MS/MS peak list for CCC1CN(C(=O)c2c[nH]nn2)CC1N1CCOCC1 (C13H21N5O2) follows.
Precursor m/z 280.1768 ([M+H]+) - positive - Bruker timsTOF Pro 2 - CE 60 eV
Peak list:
- TALL: 96.0201	98.0973
- MEDIUM: 68.0506	69.0456	80.0499	83.0620	93.0584	94.0655	100.0761	107.0743	108.0815
- SHORT: 112.0755
CCS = 233.1
